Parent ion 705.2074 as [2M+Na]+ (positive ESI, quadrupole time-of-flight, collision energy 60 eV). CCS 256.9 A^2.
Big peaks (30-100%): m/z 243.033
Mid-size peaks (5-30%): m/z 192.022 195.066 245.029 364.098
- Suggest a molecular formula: C19H19NO3S
- Determine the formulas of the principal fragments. 364.098 C19H19NNaO3S+; 192.022 C8H9NaO2S+
- What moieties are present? methoxy; benzene ring
- Structure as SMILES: COc1cccc(CS(=O)Cc2nc(-c3ccccc3)oc2C)c1
